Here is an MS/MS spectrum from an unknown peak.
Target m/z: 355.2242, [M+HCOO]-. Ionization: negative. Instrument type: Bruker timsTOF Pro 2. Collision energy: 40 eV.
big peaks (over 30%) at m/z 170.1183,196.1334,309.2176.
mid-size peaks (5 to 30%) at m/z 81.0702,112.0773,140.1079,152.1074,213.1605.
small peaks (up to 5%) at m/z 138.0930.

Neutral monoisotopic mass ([M+HCOO]-): 355.2242 - 44.9982 = 310.2260 Da
For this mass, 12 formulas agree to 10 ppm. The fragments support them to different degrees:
C17H30N2O3 +1.1 ppm, 85%
C15H32F2N2S +1.8 ppm, 67%
C10H27FN8O2 +6.1 ppm, 48%
C15H27FN6 -6.9 ppm, 67%
C13H26N8O +9.8 ppm, 66%
Consensus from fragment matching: C17H30N2O3 (+1.1 ppm error, RDBE 4).
Breaking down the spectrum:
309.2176 C17H29N2O3-, loss of formic acid from the adduct (CH2O2)
213.1605 C11H21N2O2-, loss of C7H10O3
196.1334 C11H18NO2-, loss of C7H13NO3
170.1183 C9H16NO2-, loss of C9H15NO3
152.1074 C9H14NO-, loss of C9H17NO4
140.1079 C8H14NO-, loss of C10H17NO4
112.0773 C6H10NO-, loss of C12H21NO4
81.0702 C6H9-, loss of C12H22N2O5
It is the C17H30N2O3 compound drawn as C1CCC(C(=O)NC(C)CC(=O)NCC2(C)CCOCC2)C1.
